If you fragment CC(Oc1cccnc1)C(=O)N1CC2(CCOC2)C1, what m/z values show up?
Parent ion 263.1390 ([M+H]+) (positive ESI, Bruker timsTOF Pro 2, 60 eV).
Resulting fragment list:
# >30%
96.045 [C5H6NO+]
# 5-30%
68.050 [C4H6N+]; 78.034 [C5H4N+]
# <5%
67.055 [C5H7+]; 77.039 [C6H5+]; 97.064 [C6H9O+]; 104.050 [C7H6N+]; 110.098 [C7H12N+]; 140.108 [C8H14NO+]
